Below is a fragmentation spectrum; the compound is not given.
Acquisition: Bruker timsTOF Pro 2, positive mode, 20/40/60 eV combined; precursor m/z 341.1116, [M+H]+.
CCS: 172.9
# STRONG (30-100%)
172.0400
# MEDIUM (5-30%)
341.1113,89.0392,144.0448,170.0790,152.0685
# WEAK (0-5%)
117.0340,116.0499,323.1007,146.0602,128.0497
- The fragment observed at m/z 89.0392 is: C4H6FO+
- Which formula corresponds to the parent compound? C16H15F3N2O3
- Compound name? 4-[2-(hydroxymethyl)-3-(trifluoromethyl)pyrrolidine-1-carbonyl]-1,2-dihydroisoquinolin-1-one
- Structure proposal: c1cccc2c(C(=O)N3CCC(C(F)(F)F)C3CO)c[nH]c(=O)c12
